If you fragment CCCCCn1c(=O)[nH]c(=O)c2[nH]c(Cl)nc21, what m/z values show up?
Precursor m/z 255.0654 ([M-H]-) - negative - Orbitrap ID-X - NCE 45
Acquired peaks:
mz,intensity,formula
41.9981,4,CNO-
107.0121,25,
148.0023,6,C5N4O2-
176.0824,6,
183.9787,100,C5HClN4O2-
184.9866,14,C5H2ClN4O2-
212.0589,20,
255.0645,17,C10H12ClN4O2-
